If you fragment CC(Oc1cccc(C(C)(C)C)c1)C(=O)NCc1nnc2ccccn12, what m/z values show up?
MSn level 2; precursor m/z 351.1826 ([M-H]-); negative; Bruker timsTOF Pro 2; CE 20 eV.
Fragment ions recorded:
> 30 %: [118.042 [C6H4N3-] / 279.162 [C17H19N4-] / 351.185 [C20H23N4O2-]]
5–30 %: [149.098 [C10H13O-] / 172.039 / 307.157 [C18H19N4O-]]
≤ 5 %: [158.036 [C8H4N3O-]]
Collision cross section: 184.5
